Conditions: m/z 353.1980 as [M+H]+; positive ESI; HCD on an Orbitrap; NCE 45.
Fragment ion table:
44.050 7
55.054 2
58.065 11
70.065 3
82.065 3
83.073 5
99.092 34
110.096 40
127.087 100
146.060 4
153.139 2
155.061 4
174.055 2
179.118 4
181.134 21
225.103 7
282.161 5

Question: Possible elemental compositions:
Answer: C11H26FN8O2P (+1.9 ppm), C20H24N4O2 (+2.3 ppm), C18H29N2O3P (-2.4 ppm); 21 CHNOPSFCl formulas within 5 ppm
Question: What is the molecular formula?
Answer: C20H24N4O2
Question: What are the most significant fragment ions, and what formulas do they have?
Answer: 282.161 C17H20N3O+; 225.103 C14H13N2O+; 181.134 C10H17N2O+; 127.087 C6H11N2O+; 110.096 C7H12N+; 99.092 C5H11N2+; 58.065 C3H8N+; 44.050 C2H6N+
Question: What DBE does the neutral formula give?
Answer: 11
Question: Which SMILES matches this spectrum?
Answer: c1cccc2c(C(=O)NC3CCN(C4CCN(C)C4=O)CC3)nccc12
